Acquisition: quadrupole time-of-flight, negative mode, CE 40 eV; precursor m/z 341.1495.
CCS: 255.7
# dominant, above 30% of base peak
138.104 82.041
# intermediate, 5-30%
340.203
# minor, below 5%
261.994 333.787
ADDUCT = [M+Cl]-
FORMULA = C14H22N6O2
SMILES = COCCn1cc(NC(=O)Nc2ccnn2CC(C)C)cn1
